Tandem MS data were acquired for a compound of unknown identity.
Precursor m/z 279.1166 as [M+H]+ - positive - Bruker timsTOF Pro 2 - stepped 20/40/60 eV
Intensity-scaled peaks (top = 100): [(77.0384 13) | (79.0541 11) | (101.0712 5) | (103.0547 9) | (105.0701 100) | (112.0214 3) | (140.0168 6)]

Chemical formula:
C14H18N2O2S
SMILES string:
c1c(C)cccc1CSCC(=O)N1CCNC(=O)C1
